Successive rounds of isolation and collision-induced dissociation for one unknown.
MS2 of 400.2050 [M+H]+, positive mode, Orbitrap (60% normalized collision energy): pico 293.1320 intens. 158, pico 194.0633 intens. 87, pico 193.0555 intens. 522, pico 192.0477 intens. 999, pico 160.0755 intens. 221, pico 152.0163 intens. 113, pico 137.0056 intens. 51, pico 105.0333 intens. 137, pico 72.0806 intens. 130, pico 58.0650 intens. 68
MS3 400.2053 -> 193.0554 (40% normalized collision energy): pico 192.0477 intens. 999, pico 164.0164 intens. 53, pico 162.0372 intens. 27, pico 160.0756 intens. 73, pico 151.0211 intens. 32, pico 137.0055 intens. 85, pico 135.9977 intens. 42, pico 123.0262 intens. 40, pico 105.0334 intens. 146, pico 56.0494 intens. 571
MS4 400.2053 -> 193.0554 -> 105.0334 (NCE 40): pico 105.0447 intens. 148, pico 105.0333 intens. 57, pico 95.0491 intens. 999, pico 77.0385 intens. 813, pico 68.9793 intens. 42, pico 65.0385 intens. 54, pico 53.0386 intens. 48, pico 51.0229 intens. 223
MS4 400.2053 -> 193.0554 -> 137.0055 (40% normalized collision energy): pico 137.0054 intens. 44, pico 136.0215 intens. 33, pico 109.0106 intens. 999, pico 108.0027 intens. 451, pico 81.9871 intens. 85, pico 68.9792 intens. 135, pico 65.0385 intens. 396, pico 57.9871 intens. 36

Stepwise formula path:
C22H30N3O2S+ -(C12H19N2O)-> C10H11NOS+ -(C3H6NS)-> C7H5O+
C22H30N3O2S+ -(C12H19N2O)-> C10H11NOS+ -(C3H6N)-> C7H5OS+
What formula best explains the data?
C22H29N3O2S
Identify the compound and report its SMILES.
CC(C)NC(=O)CSc1ccccc1C(=O)N(C)CCN(C)c1ccccc1
